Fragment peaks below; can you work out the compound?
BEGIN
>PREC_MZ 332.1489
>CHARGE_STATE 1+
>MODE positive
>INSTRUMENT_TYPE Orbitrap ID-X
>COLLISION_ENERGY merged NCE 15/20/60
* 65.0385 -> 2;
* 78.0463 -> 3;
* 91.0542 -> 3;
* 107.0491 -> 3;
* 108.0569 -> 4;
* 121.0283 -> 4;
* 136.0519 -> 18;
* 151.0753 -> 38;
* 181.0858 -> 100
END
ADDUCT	[M+H]+
FORMULA	C18H21NO5
SMILES	COc1cc(OC)c(OC)cc1CNCc1ccc2c(c1)OCO2
